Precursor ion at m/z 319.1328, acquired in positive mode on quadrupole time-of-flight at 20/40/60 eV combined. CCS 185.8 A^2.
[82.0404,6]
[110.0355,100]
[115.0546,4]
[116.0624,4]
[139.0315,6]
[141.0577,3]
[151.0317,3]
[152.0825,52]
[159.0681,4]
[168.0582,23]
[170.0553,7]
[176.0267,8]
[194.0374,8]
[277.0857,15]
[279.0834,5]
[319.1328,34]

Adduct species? [M+H]+
Calculate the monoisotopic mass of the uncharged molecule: 318.1247
What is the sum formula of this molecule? C16H19ClN4O
Structure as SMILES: CC(C)n1cc(NC(=O)N2CCc3ccc(Cl)cc3C2)cn1
Name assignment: 7-chloro-N-[1-(propan-2-yl)-1H-pyrazol-4-yl]-1,2,3,4-tetrahydroisoquinoline-2-carboxamide
